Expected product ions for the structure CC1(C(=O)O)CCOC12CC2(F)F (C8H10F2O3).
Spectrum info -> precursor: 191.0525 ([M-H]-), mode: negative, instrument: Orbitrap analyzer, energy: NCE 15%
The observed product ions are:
mz,intensity
107.050,999
191.052,448
127.056,164
62.988,57
89.004,47
